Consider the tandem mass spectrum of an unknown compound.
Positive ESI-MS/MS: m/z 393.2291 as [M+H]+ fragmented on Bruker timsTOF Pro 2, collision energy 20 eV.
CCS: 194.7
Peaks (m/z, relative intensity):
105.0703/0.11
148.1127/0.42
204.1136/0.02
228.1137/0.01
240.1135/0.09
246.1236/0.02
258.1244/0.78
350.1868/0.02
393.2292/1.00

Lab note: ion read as [M+H]+, so M = 393.2291 - 1.0073 = 392.2218 Da.
Of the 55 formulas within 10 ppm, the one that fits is C23H28N4O2 (+1.5 ppm, RDBE 12).
Reading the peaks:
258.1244 C14H16N3O2+, loss of C9H13N
240.1135 C14H14N3O+, loss of C9H15NO
148.1127 C10H14N+, loss of C13H15N3O2
105.0703 C8H9+, loss of C15H20N4O2
Which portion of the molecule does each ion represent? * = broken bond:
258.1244 *CCC(=O)Nc1c(C)n(C)n(-c2ccccc2)c1=O
148.1127 *CN(C)Cc1ccc(C)cc1
105.0703 *Cc1ccc(C)cc1
Compound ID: N-(1,5-dimethyl-3-oxo-2-phenyl-2,3-dihydro-1H-pyrazol-4-yl)-3-{methyl[(4-methylphenyl)methyl]amino}propanamide; molecular formula C23H28N4O2; SMILES Cc1ccc(CN(C)CCC(=O)Nc2c(C)n(C)n(-c3ccccc3)c2=O)cc1
